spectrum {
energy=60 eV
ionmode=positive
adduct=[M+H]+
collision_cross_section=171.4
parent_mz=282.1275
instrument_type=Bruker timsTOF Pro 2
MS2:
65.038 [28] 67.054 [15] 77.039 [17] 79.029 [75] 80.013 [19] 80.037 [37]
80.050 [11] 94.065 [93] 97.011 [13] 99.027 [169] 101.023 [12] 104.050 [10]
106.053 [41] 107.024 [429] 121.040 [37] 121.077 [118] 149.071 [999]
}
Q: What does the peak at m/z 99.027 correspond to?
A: C5H7S+
Q: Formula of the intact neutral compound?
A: C13H19N3O2S
Q: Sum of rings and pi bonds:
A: 6
Q: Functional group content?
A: amide; alcohol; thioether; imidazole
Q: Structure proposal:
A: O=C(NCC1(O)CCSC1)c1cn2c(n1)CCCC2
